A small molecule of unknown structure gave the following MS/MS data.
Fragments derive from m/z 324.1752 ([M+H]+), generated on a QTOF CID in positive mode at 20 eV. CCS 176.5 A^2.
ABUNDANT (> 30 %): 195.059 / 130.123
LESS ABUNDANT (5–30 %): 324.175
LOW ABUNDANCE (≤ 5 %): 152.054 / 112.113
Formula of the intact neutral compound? C16H25N3O2S
Name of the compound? 1-[2-(4-cyclopropyl-1,3-thiazol-2-yl)ethyl]-3-[(2-hydroxycyclopentyl)methyl]-3-methylurea
In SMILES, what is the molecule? CN(CC1CCCC1O)C(=O)NCCc1nc(C2CC2)cs1
